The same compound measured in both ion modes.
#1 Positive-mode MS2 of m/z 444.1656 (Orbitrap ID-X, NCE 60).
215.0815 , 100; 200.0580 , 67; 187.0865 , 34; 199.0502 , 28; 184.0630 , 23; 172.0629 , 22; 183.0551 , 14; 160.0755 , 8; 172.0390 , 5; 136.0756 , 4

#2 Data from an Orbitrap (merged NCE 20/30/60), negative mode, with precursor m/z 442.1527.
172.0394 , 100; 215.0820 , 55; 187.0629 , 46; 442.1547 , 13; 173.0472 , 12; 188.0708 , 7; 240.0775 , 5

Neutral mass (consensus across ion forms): 443.1583 from 444.1656 as [M+H]+; 443.1600 from 442.1527 as [M-H]-
formula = C24H21N5O4
fragments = from the [M+H]+ precursor, 215.0815 C12H11N2O2+; 200.0580 C11H8N2O2+; 199.0502 C11H7N2O2+; 187.0865 C11H11N2O+; 184.0630 C11H8N2O+
smiles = c1cccc(NC(=O)Cn2nc(-c3ccccc3OC)ccc2=O)c1-c1ccc(=O)n(C)n1
